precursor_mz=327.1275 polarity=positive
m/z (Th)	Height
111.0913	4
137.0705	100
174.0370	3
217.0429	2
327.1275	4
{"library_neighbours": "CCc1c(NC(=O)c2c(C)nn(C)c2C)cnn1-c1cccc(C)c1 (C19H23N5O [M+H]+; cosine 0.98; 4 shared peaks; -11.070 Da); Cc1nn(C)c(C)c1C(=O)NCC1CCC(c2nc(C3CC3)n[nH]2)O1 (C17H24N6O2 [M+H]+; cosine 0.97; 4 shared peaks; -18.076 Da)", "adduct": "[M+H]+", "neutral_mass": "326.1201", "candidate_formulas": "C17H24ClO2P (-0.1 ppm), C17H18N4OS (+0.3 ppm), C14H25ClFO3P (-3.6 ppm); 24 CHNOPSFCl formulas within 5 ppm", "formula": "C17H18N4OS", "fragments": "174.0370 C10H8NS+, 137.0705 C7H9N2O+, 111.0913 C6H11N2+", "groups": "amide, pyridine, thiophene, pyrazole", "smiles": "Cc1nn(C)c(C)c1C(=O)NCc1cncc(-c2cccs2)c1", "instrument": "Orbitrap ID-X", "collision_energy": "NCE 45"}
